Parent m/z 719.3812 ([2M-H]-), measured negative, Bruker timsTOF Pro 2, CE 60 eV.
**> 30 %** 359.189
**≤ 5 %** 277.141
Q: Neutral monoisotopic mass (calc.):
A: 360.1962
Q: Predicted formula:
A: C19H25FN4O2
